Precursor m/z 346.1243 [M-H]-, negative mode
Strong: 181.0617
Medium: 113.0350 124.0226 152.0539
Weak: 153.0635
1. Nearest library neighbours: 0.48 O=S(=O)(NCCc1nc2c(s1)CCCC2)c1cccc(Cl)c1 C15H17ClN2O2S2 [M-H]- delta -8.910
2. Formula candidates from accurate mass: C13H24ClF2NO5 (+1.4 ppm), C17H18F5NO (+2.1 ppm), C17H21N3O3S (+3.5 ppm), C12H21F4N3O2S (+7.2 ppm), C9H20ClF2N7O3 (+9.1 ppm); 70 CHNOPSFCl formulas within 10 ppm
3. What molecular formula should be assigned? C17H21N3O3S
4. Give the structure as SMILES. CC(NC(=O)c1ccoc1)C(=O)NCCc1nc2c(s1)CCCC2
5. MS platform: Bruker timsTOF Pro 2
6. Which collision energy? 20/40/60 eV combined
7. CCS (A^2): 190.9
